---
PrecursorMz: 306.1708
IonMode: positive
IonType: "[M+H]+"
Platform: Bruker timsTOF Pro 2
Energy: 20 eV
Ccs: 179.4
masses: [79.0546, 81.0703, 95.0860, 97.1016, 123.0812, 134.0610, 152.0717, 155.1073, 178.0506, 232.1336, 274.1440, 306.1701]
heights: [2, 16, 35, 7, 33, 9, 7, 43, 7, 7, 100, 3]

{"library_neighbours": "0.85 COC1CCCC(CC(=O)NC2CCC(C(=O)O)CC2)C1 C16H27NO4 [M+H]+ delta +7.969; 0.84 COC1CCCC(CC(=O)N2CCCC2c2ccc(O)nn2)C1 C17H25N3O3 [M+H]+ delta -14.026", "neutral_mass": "305.1627", "formula": "C17H23NO4", "fragments": "274.1440 C16H20NO3+, 155.1073 C9H15O2+, 123.0812 C8H11O+, 95.0860 C7H11+, 81.0703 C6H9+", "neutral_losses": "CH4O (methanol) to 274.1440", "rdbe": "7", "groups": "carboxylic acid; amide; methoxy; benzene ring", "smiles": "COC1CCCC(CC(=O)Nc2ccc(C(=O)O)c(C)c2)C1"}
